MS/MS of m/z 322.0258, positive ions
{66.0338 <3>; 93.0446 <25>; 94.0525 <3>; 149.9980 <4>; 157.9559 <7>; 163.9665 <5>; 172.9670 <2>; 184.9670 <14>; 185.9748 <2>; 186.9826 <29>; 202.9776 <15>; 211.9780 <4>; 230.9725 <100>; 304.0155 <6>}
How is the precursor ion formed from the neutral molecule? [M+H]+
Neutral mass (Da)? 321.0184
What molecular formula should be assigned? C13H9Cl2N5O
What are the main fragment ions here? 186.9826 C7H5Cl2N2+; 184.9670 C7H3Cl2N2+; 93.0446 C5H5N2+
Q: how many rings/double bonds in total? 11
Predicted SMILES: O=C(NNc1ccccn1)c1cn2cc(Cl)cc(Cl)c2n1
What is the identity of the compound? 6,8-dichloro-N'-(2-pyridinyl)imidazo[1,2-a]pyridine-2-carbohydrazide
Which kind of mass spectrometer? Orbitrap ID-X
Energy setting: 60% (normalized)
